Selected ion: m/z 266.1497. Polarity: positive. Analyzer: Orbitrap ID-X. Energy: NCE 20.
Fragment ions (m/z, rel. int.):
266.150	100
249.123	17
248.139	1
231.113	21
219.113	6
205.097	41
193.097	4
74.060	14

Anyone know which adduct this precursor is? [M+H]+. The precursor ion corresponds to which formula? C13H20N3O3+. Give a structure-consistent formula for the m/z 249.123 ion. C13H17N2O3+. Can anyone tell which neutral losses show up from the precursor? H3N (ammonia) to 249.123. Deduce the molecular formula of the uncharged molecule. C13H19N3O3. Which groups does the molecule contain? lactam; alcohol; primary amine; aniline nitrogen; benzene ring; morpholine. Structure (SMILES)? NCC(O)CNc1ccc(N2CCOCC2=O)cc1.
